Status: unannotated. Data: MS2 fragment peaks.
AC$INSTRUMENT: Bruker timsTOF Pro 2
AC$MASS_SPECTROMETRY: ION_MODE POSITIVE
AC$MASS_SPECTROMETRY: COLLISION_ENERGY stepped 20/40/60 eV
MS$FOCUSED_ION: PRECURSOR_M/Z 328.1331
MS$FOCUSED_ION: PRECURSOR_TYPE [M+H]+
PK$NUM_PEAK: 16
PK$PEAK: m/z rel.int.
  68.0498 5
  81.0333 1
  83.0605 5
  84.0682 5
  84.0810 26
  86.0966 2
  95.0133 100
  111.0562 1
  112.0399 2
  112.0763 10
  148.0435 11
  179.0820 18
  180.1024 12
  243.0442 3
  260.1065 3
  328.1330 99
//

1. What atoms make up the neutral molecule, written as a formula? C14H21N3O4S
2. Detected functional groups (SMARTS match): amide, sulfonamide, piperidine, piperazine, furan
3. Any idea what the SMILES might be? C1CCCCN1S(=O)(=O)N1CCN(C(=O)c2ccco2)CC1
